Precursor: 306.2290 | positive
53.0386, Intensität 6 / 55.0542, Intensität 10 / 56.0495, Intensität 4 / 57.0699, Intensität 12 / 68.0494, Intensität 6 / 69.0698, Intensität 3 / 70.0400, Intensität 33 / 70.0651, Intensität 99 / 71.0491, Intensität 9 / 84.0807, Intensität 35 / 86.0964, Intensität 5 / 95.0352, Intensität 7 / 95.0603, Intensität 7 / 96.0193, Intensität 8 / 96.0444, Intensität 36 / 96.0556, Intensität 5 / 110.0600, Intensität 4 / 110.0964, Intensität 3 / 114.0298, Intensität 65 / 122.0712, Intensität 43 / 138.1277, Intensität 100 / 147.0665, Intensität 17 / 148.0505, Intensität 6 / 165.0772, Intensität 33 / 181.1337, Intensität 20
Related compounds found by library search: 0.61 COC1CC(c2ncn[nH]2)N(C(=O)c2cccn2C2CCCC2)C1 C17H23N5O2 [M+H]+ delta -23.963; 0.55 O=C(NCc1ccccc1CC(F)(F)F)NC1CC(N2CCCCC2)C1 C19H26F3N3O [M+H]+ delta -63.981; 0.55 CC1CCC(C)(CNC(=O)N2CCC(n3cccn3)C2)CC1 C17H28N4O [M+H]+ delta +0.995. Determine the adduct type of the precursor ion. [M+H]+. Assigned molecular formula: C16H27N5O. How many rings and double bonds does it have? 6. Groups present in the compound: amide; tertiary amine; piperidine. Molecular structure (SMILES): CC(C)(C)n1cnc(C(=O)NC2CC(N3CCCCC3)C2)n1. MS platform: Orbitrap ID-X. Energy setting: NCE 60.
